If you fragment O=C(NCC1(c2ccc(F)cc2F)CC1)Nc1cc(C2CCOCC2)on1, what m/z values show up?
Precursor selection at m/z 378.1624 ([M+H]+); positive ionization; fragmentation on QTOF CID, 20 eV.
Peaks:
127.036;4 [C7H5F2+], 139.036;3 [C8H5F2+], 167.067;68 [C10H9F2+], 169.098;14, 184.094;25 [C10H12F2N+], 195.077;12 [C9H11N2O3+], 212.103;100 [C9H14N3O3+], 378.163;64 [C19H22F2N3O3+]
CCS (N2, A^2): 192.3
